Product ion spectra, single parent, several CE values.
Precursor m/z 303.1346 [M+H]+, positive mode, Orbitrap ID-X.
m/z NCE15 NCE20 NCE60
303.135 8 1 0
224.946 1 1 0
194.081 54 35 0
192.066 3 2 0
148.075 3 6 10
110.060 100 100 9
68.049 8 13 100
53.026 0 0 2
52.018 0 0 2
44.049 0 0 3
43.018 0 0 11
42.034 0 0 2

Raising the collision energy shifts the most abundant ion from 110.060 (C6H8NO+) to 68.049 (C4H6N+).
1. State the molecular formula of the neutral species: C16H18N2O4
2. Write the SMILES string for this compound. Cc1noc(C)c1CN1CCOc2ccccc2C1C(=O)O
